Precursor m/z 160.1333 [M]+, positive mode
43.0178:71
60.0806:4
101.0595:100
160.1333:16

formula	C8H18NO2+
fragments	101.0595 C5H9O2+, 60.0806 C3H10N+, 43.0178 C2H3O+
neutral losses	C3H9N (trimethylamine) to 101.0595
diagnostic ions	60.0806 = protonated trimethylamine
name	CAS-62-51-1
smiles	CC(=O)OC(C)C[N+](C)(C)C
instrument	Orbitrap ID-X
collision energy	merged NCE 20/30/60
